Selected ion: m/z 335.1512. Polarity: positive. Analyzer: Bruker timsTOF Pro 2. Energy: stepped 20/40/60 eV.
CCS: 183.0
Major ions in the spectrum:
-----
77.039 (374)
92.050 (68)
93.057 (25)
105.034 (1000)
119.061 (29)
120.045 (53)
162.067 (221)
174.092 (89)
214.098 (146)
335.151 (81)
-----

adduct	[M+H]+
formula	C19H18N4O2
smiles	Cc1ccc(-c2nc(C3(NC(=O)c4ccccc4)CCC3)no2)cn1
